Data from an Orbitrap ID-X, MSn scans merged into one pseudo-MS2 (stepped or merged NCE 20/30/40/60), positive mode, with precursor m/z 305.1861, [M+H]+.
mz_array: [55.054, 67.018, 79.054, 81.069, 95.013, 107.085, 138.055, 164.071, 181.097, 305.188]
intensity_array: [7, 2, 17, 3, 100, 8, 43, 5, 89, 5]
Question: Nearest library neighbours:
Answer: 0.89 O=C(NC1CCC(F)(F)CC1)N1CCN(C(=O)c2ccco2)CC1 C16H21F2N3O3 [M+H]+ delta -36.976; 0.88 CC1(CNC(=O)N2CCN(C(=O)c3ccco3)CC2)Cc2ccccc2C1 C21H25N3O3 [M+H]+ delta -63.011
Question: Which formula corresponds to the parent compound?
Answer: C17H24N2O3
Question: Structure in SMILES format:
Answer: O=C(CCC1CCCC1)N1CCN(C(=O)c2ccco2)CC1
